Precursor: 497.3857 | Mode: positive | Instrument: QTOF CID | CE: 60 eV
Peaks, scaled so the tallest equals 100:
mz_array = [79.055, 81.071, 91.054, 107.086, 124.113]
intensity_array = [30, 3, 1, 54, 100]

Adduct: [2M+H]+
Formula: C15H24N2O
Smiles: CCC1(NC(=O)NC2C3C4CCC(C4)C23)CCC1
